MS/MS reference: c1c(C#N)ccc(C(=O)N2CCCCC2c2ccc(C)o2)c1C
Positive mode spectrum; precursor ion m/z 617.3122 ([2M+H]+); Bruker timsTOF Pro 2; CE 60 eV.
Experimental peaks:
Weak, up to 5%:
116.050 [C8H6N+], 131.086 [C10H11+]
Medium, 5 to 30%:
149.097 [C10H13O+], 227.119 [C14H15N2O+]
Strong, over 30%:
144.045 [C9H6NO+]
